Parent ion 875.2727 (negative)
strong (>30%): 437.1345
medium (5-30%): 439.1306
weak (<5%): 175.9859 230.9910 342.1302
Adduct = [2M-H]-
Formula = C19H26N4O4S2
Instrument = Bruker timsTOF Pro 2
Collision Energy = stepped 20/40/60 eV
Ccs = 272.8
